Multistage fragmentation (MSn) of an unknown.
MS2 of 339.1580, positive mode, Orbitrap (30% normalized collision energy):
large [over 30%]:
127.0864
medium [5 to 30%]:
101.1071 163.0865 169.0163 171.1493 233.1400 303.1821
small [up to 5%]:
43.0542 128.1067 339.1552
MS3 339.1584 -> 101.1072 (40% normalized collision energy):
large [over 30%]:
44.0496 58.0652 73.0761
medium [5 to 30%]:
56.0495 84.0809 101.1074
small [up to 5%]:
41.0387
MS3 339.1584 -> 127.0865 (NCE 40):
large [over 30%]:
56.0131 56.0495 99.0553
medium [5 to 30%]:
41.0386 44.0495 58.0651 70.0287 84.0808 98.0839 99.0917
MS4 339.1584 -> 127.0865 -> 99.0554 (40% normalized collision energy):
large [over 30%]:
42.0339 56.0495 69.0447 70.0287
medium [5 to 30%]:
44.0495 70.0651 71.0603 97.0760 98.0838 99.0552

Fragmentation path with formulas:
C16H24ClN4O2+ -(C11H11ClN2O2)-> C5H13N2+
C16H24ClN4O2+ -(C10H13ClN2O)-> C6H11N2O+ -(C2H4)-> C4H7N2O+
Question: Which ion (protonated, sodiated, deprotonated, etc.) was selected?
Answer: [M+H]+
Question: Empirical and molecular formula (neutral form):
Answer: C16H23ClN4O2
Question: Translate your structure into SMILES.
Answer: Cc1c(Cl)cncc1NC(=O)N1CCCN(C(=O)C(C)C)CC1
